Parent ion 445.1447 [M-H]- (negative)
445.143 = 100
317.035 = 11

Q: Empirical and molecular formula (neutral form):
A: C22H24ClFN4O3
Q: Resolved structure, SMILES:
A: COc1cc2ncnc(Nc3ccc(F)c(Cl)c3)c2cc1OCCCN1CCOCC1
Q: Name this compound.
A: Gefitinib
Q: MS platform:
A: Orbitrap ID-X
Q: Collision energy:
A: 20% (normalized)
